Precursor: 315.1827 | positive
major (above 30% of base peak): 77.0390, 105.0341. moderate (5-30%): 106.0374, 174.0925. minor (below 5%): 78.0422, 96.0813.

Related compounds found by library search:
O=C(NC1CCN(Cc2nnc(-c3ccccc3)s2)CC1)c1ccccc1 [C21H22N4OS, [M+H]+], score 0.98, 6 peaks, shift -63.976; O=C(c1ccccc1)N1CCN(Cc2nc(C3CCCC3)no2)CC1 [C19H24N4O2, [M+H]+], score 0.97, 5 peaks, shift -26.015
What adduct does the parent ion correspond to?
[M+H]+
Formula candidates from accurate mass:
C9H24ClFN8O (+2.7 ppm), C8H24FN8O2P (+3.3 ppm), C17H22N4O2 (+3.7 ppm), C13H27FO7 (+4.3 ppm), C16H26O6 (+7.9 ppm); 26 CHNOPSFCl formulas within 10 ppm
What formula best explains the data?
C17H22N4O2
Product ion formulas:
174.0925 C11H12NO+; 105.0341 C7H5O+; 77.0390 C6H5+
Informative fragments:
105.0341 = benzoyl, 77.0390 = phenyl
Notes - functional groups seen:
amide, tertiary amine, benzene ring, piperidine
Output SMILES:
CCc1nnc(CN2CCC(NC(=O)c3ccccc3)CC2)o1
What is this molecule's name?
N-{1-[(5-ethyl-1,3,4-oxadiazol-2-yl)methyl]piperidin-4-yl}benzamide
Instrument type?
Bruker timsTOF Pro 2
CE:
60 eV
Collision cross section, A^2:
180.3
